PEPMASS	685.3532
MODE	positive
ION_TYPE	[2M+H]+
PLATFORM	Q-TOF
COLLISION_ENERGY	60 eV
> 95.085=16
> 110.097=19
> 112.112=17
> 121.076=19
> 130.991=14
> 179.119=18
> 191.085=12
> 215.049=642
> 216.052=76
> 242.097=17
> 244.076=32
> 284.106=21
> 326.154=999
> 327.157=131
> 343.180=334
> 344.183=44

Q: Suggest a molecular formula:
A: C15H26N4O3S
Q: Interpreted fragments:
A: 343.180 C15H27N4O3S+
Q: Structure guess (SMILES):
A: CC(N)C1CCCCN1S(=O)(=O)c1cnn(C2CCOCC2)c1
